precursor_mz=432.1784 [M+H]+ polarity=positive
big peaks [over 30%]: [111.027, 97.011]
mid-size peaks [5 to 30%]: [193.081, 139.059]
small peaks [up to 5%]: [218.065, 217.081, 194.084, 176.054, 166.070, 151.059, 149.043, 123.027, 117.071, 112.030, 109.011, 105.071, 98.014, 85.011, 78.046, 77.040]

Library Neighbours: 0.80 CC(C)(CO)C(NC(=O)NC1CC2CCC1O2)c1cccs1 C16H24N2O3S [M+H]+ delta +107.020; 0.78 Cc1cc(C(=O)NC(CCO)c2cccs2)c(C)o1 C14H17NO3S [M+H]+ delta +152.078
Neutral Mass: 431.1701
Candidate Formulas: C22H29N3O2S2 (+2.3 ppm), C19H27F2N3O4S (+4.8 ppm), C26H25NO5 (-5.0 ppm), C18H29ClF3NO5 (+5.8 ppm), C13H29N5O9S (+5.9 ppm); 152 CHNOPSFCl formulas within 10 ppm
Formula: C22H29N3O2S2
Fragments: 193.081 C10H13N2S+, 139.059 C8H11S+, 111.027 C6H7S+, 97.011 C5H5S+
Smiles: CC(C)(CO)C(NCCC(=O)Nc1sc2c(c1C#N)CCCCC2)c1cccs1
Instrument: Bruker timsTOF Pro 2
Collision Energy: 60 eV
Ccs: 205.1
